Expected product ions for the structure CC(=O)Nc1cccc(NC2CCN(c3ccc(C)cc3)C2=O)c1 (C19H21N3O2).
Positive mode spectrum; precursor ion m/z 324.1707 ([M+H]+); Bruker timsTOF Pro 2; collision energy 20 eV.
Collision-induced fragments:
m/z 120.0812:76% 151.0868:2% 174.0920:6% 177.1026:100% 282.1609:4% 306.1606:7% 324.1713:23%
